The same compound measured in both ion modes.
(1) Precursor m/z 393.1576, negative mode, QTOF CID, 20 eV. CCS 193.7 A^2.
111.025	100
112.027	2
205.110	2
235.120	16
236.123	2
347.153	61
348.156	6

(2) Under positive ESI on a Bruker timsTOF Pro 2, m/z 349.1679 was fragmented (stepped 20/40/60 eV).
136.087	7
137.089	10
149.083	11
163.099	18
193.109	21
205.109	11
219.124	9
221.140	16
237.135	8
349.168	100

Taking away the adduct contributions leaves 348.1594 from 393.1576 as [M+HCOO]-, 348.1606 from 349.1679 as [M+H]+.
1. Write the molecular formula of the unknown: C17H21FN4O3
2. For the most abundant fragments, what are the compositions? from the [M+H]+ precursor, 221.140 C11H17N4O+, 219.124 C11H15N4O+, 205.109 C10H13N4O+, 193.109 C9H13N4O+, 149.083 C7H9N4+
3. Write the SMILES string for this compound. OC(CNc1cc(N2CCOCC2)ncn1)COc1ccc(F)cc1
